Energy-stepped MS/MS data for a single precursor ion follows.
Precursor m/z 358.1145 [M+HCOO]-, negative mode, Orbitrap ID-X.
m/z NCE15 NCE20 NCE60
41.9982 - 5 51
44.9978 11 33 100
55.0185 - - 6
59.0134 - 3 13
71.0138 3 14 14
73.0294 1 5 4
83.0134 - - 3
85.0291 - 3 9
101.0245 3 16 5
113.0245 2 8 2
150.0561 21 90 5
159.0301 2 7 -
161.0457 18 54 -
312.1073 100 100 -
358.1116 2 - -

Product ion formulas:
161.0457 C6H9O5-, 150.0561 C8H8NO2-, 101.0245 C4H5O3-, 71.0138 C3H3O2-, 59.0134 C2H3O2-, 44.9978 CHO2-, 41.9982 CNO-
What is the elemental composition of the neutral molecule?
C14H19NO7
What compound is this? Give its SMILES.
NC(=O)C(OC1OC(CO)C(O)C(O)C1O)c1ccccc1
